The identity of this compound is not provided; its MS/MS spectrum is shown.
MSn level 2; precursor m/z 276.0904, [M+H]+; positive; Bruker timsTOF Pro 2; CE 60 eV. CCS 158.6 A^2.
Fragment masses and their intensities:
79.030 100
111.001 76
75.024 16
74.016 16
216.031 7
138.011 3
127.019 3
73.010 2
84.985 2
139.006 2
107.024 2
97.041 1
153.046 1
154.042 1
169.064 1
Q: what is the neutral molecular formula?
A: C14H14ClN3O
Q: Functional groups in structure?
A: amide, benzene ring, aryl chloride
Q: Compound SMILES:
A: CC(C)N(C(=O)c1cnccn1)c1ccc(Cl)cc1
